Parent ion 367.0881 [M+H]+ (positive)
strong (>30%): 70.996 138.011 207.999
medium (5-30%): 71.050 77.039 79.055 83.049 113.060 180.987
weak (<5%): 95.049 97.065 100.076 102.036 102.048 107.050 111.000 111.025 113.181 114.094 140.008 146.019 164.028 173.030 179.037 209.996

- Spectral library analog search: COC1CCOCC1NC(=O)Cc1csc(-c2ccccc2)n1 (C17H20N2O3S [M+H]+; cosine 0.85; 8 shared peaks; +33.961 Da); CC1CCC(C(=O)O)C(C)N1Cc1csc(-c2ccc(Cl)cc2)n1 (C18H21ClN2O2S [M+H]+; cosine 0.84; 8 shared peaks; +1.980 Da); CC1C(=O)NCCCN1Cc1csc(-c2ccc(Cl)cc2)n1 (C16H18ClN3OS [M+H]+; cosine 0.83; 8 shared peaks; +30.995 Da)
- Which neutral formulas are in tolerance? C17H19ClN2O3S (+0.9 ppm), C11H19F4N2O3PS (+4.9 ppm), C9H20F2N4O5S2 (-9.5 ppm); 153 CHNOPSFCl formulas within 10 ppm
- Assigned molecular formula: C17H19ClN2O3S
- Which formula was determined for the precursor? C17H20ClN2O3S+
- Detected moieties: carboxylic acid; secondary amine; benzene ring; thiazole; aryl chloride
- SMILES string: O=C(O)CC1(NCc2csc(-c3ccc(Cl)cc3)n2)CCOCC1
- Instrument: Bruker timsTOF Pro 2
- Collision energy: 60 eV
- CCS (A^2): 187.6
